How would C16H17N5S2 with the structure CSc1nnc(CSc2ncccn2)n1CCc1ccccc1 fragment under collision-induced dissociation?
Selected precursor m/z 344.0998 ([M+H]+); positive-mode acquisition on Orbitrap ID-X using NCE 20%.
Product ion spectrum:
105.0698(337)(C8H9+) 178.0434(37) 207.0574(33)(C8H9N5S+) 217.0795(54)(C12H13N2S+) 232.0902(291)(C12H14N3S+) 240.0372(35)(C8H10N5S2+) 310.1120(35) 344.0995(999)(C16H18N5S2+)
